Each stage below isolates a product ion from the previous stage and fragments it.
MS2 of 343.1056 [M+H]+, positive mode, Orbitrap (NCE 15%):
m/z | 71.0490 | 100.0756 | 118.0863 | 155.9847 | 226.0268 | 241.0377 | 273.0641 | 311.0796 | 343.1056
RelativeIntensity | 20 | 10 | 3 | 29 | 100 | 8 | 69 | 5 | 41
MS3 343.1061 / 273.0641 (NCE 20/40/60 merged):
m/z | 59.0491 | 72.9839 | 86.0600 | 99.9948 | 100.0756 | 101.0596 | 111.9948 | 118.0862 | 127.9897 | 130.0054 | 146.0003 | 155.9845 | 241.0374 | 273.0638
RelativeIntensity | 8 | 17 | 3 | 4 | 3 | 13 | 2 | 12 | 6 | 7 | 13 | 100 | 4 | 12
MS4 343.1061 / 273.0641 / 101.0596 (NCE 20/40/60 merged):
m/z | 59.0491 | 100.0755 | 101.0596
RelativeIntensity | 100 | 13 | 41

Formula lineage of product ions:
C15H20ClN2O5+, minus C4H6O gives C11H14ClN2O4+, minus C6H5ClN2O2 gives C5H9O2+
Give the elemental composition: C15H19ClN2O5
SMILES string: COC(=O)CCCNC(=O)c1cnc(OC2CCOC2)c(Cl)c1
